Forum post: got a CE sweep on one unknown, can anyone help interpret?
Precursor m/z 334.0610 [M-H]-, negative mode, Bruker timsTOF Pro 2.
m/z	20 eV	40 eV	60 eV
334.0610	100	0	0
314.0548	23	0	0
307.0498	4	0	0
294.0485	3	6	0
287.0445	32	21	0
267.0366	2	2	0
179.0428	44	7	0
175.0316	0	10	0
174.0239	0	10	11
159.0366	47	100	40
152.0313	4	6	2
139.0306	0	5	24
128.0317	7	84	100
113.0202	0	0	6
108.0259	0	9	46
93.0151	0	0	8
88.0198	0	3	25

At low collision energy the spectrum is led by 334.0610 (C16H8F4N3O-); at high energy, 128.0317 (C6H4F2N-) takes over.
1. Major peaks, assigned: 314.0548 C16H7F3N3O-; 179.0428 C9H5F2N2-; 159.0366 C9H4FN2-; 139.0306 C9H3N2-; 128.0317 C6H4F2N-; 108.0259 C6H3FN-; 88.0198 C6H2N-
2. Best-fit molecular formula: C16H9F4N3O
3. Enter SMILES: O=C(Nc1cc(F)ccc1F)c1cnn(-c2ccc(F)cc2F)c1
4. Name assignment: 1-(2,4-difluorophenyl)-N-(2,5-difluorophenyl)-1H-pyrazole-4-carboxamide
